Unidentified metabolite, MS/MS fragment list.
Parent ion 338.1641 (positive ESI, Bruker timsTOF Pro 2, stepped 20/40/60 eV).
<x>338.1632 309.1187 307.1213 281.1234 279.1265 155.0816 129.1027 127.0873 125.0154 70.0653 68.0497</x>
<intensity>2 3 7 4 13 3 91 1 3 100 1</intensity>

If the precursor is [M+H]+, then M = 338.1641 - 1.0073 = 337.1568 Da.
Accurate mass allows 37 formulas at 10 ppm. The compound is C17H24ClN3O2 (+3.3 ppm, 7 rings plus double bonds).
Proposed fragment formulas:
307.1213 C16H20ClN2O2+, loss of methylamine (CH5N)
279.1265 C15H20ClN2O+, loss of C2H5NO
155.0816 C7H11N2O2+, loss of C10H14ClN
129.1027 C6H13N2O+, loss of C11H12ClNO
70.0653 C4H8N+, loss of C13H17ClN2O2; pyrrolinium (proline/pyrrolidine immonium)
Explained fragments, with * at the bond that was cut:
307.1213 *C(=O)C1CCCN1C(=O)NCC(C)(C)c1cccc(Cl)c1
279.1265 *C1CCCN1C(=O)NCC(C)(C)c1cccc(Cl)c1
155.0816 *C(=O)N1CCCC1C(=O)NC
129.1027 *N1CCCC1C(=O)NC
We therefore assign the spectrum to CNC(=O)C1CCCN1C(=O)NCC(C)(C)c1cccc(Cl)c1, a compound of formula C17H24ClN3O2.
